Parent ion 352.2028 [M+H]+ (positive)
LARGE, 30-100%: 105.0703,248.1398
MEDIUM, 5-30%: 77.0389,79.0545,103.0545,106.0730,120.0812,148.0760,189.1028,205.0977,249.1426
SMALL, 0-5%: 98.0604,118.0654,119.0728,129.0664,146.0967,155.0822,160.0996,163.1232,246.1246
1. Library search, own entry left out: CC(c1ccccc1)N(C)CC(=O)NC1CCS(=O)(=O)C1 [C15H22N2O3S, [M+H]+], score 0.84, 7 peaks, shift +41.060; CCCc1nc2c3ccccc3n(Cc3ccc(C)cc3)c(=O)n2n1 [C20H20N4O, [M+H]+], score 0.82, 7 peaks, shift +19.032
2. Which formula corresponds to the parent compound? C21H25N3O2
3. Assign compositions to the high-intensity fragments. 248.1398 C13H18N3O2+, 120.0812 C8H10N+, 105.0703 C8H9+
4. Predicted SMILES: CC(c1ccccc1)N(C)C(=O)C(=O)N1CCN(c2ccccc2)CC1
5. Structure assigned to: N-methyl-2-oxo-N-(1-phenylethyl)-2-(4-phenylpiperazin-1-yl)acetamide
6. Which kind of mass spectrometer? Bruker timsTOF Pro 2
7. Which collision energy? stepped 20/40/60 eV
8. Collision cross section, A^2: 184.9
